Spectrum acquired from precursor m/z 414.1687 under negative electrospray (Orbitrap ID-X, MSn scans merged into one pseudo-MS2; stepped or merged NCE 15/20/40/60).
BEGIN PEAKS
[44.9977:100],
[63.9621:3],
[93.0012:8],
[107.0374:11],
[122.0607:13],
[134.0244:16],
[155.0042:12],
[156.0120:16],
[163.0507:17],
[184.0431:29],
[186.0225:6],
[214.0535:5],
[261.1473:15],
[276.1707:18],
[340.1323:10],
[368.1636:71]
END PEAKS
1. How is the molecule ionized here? [M+HCOO]-
2. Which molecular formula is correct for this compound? C17H27N3O4S
3. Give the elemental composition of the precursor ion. C18H28N3O6S-
4. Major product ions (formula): 368.1636 C17H26N3O4S-, 276.1707 C15H22N3O2-, 184.0431 C8H10NO2S-, 163.0507 C8H7N2O2-, 156.0120 C6H6NO2S-, 155.0042 C6H5NO2S-, 122.0607 C7H8NO-, 107.0374 C6H5NO-
5. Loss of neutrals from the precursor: CH2O2 (formic acid from the adduct) to 368.1636
6. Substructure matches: amide; sulfone; methoxy; tertiary amine; aniline nitrogen; benzene ring; pyrrolidine
7. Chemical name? amisulpride
8. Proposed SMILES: C(=O)(NCC1CCCN1CC)c1cc(S(=O)(=O)CC)c(N)cc1OC
